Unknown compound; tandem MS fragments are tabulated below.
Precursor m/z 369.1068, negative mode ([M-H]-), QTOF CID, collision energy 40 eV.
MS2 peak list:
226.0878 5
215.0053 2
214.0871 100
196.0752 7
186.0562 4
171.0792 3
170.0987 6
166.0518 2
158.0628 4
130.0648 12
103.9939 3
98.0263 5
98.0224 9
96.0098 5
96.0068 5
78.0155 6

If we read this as [M-H]-, the neutral should be 369.1068 + 1.0073 = 370.1141 Da.
Searched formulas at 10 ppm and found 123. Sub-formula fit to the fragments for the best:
C17H17F3N2O4 +0.1 ppm, 100%
C10H17F3N8O2S -1.8 ppm, 100%
C15H22N4O3S2 +2.0 ppm, 100%
Coverage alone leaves C17H17F3N2O4 and C15H22N4O3S2 tied. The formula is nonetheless C17H17F3N2O4 (+0.1 ppm, RDBE 9).
Top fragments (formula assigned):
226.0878 C14H12NO2-, loss of C3H4F3NO2
214.0871 C13H12NO2-, loss of C4H4F3NO2
196.0752 C13H10NO-, loss of C4H6F3NO3
186.0562 C11H8NO2-, loss of C6H8F3NO2
158.0628 C7H9FNO2-, loss of C10H7F2NO2
130.0648 C9H8N-, loss of C8H8F3NO4
98.0224 C2H3F3N-, loss of C15H13NO4
96.0068 C2HF3N-, loss of C15H15NO4
78.0155 C2H2F2N-, loss of C15H14FNO4
The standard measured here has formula C17H17F3N2O4 and structure O=C(O)C1CN(C(=O)C2CC(=O)N(CC(F)(F)F)C2)Cc2ccccc21.
